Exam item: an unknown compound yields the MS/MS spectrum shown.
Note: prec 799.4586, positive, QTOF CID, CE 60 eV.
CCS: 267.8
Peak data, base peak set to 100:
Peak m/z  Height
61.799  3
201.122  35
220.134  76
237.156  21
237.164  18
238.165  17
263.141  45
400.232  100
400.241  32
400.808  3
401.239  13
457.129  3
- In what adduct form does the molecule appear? [2M+H]+
- Neutral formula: C21H29N5O3
- Proposed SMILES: c1ccc(OCCN2CCOCC2)cc1CNC(=O)NC1CCc2[nH]ncc2C1
- What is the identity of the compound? 1-({3-[2-(morpholin-4-yl)ethoxy]phenyl}methyl)-3-(4,5,6,7-tetrahydro-1H-indazol-5-yl)urea
